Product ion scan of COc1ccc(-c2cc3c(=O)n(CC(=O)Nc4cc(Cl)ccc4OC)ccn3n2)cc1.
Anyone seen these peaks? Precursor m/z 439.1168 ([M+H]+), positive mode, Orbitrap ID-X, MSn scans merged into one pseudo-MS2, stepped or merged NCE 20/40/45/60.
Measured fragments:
M/Z	121.0644	226.0736	242.0923	254.0922	282.0870	439.1172
I	260	296	295	999	306	465
annotation	-	-	C13H12N3O2+	C14H12N3O2+	C15H12N3O3+	C22H20ClN4O4+
